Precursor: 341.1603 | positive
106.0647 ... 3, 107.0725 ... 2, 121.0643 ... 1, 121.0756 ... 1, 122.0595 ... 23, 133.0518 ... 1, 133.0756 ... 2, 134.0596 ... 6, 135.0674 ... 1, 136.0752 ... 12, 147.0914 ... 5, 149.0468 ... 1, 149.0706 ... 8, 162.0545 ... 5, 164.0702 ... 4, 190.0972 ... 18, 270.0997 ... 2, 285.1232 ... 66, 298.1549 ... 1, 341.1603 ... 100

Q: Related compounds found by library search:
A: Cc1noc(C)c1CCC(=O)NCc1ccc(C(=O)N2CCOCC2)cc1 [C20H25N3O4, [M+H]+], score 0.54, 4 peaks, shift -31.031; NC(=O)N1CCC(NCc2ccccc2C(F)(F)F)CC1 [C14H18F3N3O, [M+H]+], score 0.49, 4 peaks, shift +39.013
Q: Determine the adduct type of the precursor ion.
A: [M+H]+
Q: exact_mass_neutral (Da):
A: 340.1535
Q: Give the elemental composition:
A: C18H20N4O3
Q: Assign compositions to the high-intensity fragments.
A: 190.0972 C10H12N3O+, 164.0702 C9H10NO2+, 162.0545 C9H8NO2+, 149.0706 C8H9N2O+, 136.0752 C8H10NO+, 134.0596 C8H8NO+, 122.0595 C7H8NO+, 106.0647 C7H8N+
Q: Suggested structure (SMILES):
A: n1nc(C)oc1-c1cc(C)n(CC(=O)Nc2ccc(OC)cc2)c1C
Q: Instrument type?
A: Orbitrap ID-X
Q: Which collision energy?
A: merged NCE 20/45/60
